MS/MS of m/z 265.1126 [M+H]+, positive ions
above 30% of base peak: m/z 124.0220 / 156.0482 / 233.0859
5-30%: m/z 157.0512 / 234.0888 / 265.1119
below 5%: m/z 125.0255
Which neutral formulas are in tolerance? C12H16N4OS (+3.2 ppm), C17H13FN2 (-3.6 ppm), C7H16F4N4S (+8.1 ppm); 21 CHNOPSFCl formulas within 10 ppm. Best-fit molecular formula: C12H16N4OS. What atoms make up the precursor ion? C12H17N4OS+. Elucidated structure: COC(C)c1nc(Cn2cc(C3CC3)nn2)cs1. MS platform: Bruker timsTOF Pro 2. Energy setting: 20 eV. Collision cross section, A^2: 163.3.
